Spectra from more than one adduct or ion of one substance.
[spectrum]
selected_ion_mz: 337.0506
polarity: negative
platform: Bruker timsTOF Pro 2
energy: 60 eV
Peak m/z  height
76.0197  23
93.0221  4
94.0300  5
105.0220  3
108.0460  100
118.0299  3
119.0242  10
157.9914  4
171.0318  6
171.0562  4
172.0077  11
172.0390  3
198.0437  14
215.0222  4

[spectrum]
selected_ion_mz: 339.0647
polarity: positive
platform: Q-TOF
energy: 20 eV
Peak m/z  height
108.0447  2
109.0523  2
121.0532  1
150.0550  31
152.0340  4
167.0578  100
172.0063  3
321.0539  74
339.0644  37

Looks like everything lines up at 338.0579 from 337.0506 as [M-H]-, 338.0574 from 339.0647 as [M+H]+ neutral.
Question: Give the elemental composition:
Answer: C14H14N2O6S
Question: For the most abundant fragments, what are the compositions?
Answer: from the [M-H]- precursor, 172.0077 C6H6NO3S-, 108.0460 C6H6NO-, 94.0300 C5H4NO-, 93.0221 C5H3NO-, 76.0197 C5H2N-
Question: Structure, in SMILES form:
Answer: COc1ccc(S(=O)(=O)Nc2cc(C(=O)O)ccc2OC)cn1
